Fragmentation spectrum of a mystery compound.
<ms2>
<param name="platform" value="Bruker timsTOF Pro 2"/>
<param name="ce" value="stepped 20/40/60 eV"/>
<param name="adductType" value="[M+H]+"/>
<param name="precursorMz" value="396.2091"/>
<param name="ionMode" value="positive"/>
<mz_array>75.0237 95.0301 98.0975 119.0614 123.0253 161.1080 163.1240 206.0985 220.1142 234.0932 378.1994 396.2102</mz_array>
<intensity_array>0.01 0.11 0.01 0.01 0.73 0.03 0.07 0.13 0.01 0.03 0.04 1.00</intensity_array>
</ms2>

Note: [M+H]+ assumed; M = 396.2091 - 1.0073 = 395.2018 Da.
Taking C23H26FN3O2 from the 64 candidates at 10 ppm (+2.3 ppm error, RDBE 12).
So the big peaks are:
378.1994 C23H25FN3O+, loss of water (H2O)
206.0985 C12H13FNO+, loss of C11H14N2O
123.0253 C7H4FO+, loss of C16H23N3O
95.0301 C6H4F+, loss of C17H23N3O2
Suggested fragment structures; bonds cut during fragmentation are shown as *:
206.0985 *C1CCN(C(=O)c2ccc(F)cc2)CC1
123.0253 *C(=O)c1ccc(F)cc1
95.0301 *c1ccc(F)cc1
These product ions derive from O=C(Nc1ccccc1N1CCCC1)C1CCN(C(=O)c2ccc(F)cc2)CC1, molecular formula C23H26FN3O2.
